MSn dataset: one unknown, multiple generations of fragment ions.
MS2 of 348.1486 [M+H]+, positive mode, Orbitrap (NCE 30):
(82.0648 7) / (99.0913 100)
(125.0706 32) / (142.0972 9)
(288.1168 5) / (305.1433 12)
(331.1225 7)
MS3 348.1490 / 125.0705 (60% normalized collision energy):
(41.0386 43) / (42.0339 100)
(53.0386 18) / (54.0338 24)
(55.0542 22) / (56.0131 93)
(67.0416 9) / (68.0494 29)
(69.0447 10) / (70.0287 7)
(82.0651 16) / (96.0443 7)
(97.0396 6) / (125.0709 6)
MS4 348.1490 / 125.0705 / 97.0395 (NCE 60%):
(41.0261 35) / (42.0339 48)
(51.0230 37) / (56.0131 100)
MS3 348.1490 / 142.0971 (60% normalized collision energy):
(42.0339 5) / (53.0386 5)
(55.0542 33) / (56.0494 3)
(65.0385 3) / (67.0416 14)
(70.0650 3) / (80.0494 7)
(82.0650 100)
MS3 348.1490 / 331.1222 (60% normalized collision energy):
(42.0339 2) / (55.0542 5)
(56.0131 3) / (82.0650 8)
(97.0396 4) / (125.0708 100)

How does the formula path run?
C16H22N5O2S+, minus C10H13N3OS gives C6H9N2O+, minus C2H4 gives C4H5N2O+
C16H22N5O2S+, minus C10H10N2OS gives C6H12N3O+
C16H22N5O2S+, minus H3N gives C16H19N4O2S+
Elemental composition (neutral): C16H21N5O2S. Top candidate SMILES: C(#N)c1c(NC(=O)CN2CCC(NC(N)=O)C2)sc2c1CCCC2.
